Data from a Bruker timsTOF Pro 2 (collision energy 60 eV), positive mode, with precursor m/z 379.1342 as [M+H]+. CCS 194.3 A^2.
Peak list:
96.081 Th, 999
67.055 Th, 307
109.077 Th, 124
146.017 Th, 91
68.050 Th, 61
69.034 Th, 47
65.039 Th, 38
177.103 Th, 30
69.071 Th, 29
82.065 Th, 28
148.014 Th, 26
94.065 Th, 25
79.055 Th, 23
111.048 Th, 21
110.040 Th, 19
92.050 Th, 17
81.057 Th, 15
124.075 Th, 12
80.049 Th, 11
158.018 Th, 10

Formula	C18H20ClFN4O2
Smiles	c1(F)ccc(NC(=O)CNC2(c3noc(C4CC4)n3)CCCC2)c(Cl)c1
Name	N-(2-chloro-4-fluorophenyl)-2-{[1-(5-cyclopropyl-1,2,4-oxadiazol-3-yl)cyclopentyl]amino}acetamide
